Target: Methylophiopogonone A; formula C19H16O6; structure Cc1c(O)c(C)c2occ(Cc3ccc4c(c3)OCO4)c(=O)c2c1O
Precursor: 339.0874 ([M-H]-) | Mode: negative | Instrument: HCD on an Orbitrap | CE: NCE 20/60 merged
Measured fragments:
#1 [79.0184,5]
#2 [93.0342,2]
#3 [111.0447,3]
#4 [119.0497,2]
#5 [131.0497,17]
#6 [135.0446,7]
#7 [159.0446,2]
#8 [161.0603,3]
#9 [179.0343,7]
#10 [189.0551,5]
#11 [205.0499,6]
#12 [217.0501,8]
#13 [218.0578,3]
#14 [311.0922,5]
#15 [339.0871,100]
